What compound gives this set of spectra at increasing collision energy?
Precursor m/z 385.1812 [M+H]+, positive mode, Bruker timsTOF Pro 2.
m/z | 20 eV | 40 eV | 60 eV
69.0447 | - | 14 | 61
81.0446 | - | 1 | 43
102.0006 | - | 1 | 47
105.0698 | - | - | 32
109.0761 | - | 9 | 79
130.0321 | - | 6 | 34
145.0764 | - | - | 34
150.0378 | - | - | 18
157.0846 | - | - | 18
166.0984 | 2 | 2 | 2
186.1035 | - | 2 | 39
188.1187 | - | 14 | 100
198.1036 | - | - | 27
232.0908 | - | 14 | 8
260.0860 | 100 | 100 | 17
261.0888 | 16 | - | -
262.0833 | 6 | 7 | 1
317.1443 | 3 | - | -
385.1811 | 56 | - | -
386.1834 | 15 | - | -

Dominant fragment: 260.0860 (C13H14N3OS+) at low energy, 188.1187 (C11H14N3+) at high energy.
Identify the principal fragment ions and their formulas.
260.0860 C13H14N3OS+, 232.0908 C12H14N3S+, 188.1187 C11H14N3+, 186.1035 C11H12N3+, 130.0321 C5H8NOS+, 109.0761 C6H9N2+, 105.0698 C8H9+, 102.0006 C3H4NOS+
Determine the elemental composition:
C19H24N6OS
SMILES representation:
c1(C)nnc(SCC(=O)NCCCn2cccn2)n1-c1cc(C)ccc1C
